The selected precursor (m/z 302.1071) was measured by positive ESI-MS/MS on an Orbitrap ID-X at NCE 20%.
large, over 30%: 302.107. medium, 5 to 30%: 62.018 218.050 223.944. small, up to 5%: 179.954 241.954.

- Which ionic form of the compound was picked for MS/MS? [M+H]+
- Give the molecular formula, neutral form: C14H15N5OS
- Which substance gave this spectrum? 3-methyl-N-[3-([1,2,4]triazolo[3,4-b][1,3,4]thiadiazol-6-yl)phenyl]butanamide
- Proposed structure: CC(C)CC(=O)Nc1cccc(-c2nn3cnnc3s2)c1
